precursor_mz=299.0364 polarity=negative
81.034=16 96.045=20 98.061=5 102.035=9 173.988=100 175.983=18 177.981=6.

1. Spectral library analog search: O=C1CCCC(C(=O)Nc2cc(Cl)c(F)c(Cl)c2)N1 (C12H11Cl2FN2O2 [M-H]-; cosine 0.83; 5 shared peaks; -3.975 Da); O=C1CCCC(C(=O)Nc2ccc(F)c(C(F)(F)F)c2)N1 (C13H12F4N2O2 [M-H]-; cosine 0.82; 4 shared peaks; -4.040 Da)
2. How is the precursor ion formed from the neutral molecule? [M-H]-
3. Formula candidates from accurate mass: C13H14Cl2N2O2 (+1.5 ppm), C8H13FN2O7S (+3.1 ppm), C11H19Cl2O3P (-4.0 ppm), C6H8ClF3N8O (-8.3 ppm); 70 CHNOPSFCl formulas within 10 ppm
4. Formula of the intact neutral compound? C13H14Cl2N2O2
5. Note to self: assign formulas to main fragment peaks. 173.988 C7H6Cl2N-; 102.035 C7H4N-; 98.061 C5H8NO-; 96.045 C5H6NO-; 81.034 C5H5O-
6. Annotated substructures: amide, lactam, benzene ring, aryl chloride
7. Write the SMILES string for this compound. Cc1c(Cl)cc(NC(=O)C2CCCC(=O)N2)cc1Cl
8. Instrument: Bruker timsTOF Pro 2
9. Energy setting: 60 eV
10. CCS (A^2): 169.7
